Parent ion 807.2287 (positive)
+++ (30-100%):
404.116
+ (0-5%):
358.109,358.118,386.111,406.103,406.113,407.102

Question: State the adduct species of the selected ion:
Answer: [2M+H]+
Question: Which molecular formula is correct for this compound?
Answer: C20H21NO6S
Question: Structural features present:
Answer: carboxylic acid, sulfonamide, benzene ring, piperidine
Question: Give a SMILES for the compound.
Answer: O=S(=O)(c1ccc2c(c1)OCCO2)N1CCC(C(=O)O)(c2ccccc2)CC1
Question: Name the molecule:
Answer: 1-(2,3-dihydro-1,4-benzodioxine-6-sulfonyl)-4-phenylpiperidine-4-carboxylic acid
Question: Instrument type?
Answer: Bruker timsTOF Pro 2
Question: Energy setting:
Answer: 20 eV
Question: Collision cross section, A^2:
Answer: 273.7
